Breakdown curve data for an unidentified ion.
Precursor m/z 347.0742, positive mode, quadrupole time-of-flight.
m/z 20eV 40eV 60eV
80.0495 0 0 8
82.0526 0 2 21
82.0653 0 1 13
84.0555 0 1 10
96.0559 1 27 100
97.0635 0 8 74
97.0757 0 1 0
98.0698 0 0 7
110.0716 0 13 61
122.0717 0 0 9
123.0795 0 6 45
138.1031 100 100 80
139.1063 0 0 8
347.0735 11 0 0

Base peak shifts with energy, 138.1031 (C7H12N3+) first, then 96.0559 (C4H6N3+) at the top of the ramp.
Which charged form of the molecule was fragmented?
[M+H]+
Product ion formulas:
138.1031 C7H12N3+, 96.0559 C4H6N3+, 84.0555 C3H6N3+
What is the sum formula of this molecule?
C13H16ClFN4O2S
Inferred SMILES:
S(=O)(=O)(NC(c1nnc(C)[nH]1)C(C)C)c1c(F)cccc1Cl
